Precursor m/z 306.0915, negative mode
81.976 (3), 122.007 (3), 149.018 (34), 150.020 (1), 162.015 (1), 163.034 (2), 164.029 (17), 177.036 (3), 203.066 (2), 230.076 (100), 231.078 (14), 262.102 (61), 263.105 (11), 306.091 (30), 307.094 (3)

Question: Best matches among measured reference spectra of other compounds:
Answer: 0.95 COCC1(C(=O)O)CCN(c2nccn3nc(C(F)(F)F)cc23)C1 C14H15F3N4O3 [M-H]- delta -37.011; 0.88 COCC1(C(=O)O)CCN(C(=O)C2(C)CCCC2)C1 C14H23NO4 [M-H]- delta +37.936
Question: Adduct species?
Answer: [M-H]-
Question: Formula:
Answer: C14H17N3O3S
Question: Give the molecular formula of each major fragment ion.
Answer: 262.102 C13H16N3OS-; 230.076 C12H12N3S-; 164.029 C7H6N3S-; 149.018 C7H5N2S-
Question: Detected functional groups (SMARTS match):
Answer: carboxylic acid, methoxy, pyrrolidine, thiophene, pyrimidine
Question: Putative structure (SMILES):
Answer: Cc1csc2c(N3CCC(COC)(C(=O)O)C3)ncnc12
Question: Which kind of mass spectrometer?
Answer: Bruker timsTOF Pro 2
Question: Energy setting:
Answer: stepped 20/40/60 eV
Question: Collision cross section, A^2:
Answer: 175.6
